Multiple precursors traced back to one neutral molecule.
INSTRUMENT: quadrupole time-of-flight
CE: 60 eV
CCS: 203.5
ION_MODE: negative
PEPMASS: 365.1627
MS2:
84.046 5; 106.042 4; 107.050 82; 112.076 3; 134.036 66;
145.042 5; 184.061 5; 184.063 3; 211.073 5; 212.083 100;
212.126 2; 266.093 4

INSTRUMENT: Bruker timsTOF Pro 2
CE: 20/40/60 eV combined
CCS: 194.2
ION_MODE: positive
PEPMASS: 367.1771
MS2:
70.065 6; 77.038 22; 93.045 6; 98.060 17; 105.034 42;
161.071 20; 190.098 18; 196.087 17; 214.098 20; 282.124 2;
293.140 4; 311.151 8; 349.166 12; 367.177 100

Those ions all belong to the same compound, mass 366.1700 from 365.1627 as [M-H]-; 366.1698 from 367.1771 as [M+H]+.
Q: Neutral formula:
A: C20H22N4O3
Q: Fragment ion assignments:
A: from the [M-H]- precursor, 212.083 C12H10N3O-, 145.042 C8H5N2O-, 134.036 C6H4N3O-, 107.050 C7H7O-, 84.046 C4H6NO-
Q: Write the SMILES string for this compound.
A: CCC(=O)N1CCC(C(=O)Nc2ccc(NC(=O)c3ccccc3)nc2)C1
